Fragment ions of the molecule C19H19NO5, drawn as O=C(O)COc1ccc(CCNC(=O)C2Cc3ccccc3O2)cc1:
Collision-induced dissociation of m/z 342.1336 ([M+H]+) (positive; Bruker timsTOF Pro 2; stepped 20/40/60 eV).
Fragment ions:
77.039 13
91.055 28
103.055 25
105.071 21
119.050 20
121.066 43
131.051 10
133.065 27
179.071 100
196.098 6
296.128 8
342.134 34
CCS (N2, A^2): 175.4
